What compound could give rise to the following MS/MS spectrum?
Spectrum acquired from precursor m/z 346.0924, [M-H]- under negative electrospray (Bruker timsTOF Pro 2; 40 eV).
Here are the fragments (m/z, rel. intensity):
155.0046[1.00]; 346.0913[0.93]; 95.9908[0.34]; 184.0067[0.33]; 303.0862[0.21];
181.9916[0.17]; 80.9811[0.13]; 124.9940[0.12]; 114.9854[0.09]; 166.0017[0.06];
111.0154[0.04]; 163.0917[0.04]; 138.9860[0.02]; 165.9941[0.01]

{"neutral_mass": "347.0991", "precursor_ion": "C18H17FNO3S-", "formula": "C18H18FNO3S", "groups": "ester, amide, methoxy, benzene ring, thiophene, aryl fluoride", "smiles": "COC(=O)c1csc(NC(=O)C2(c3ccc(F)cc3)CCCC2)c1"}
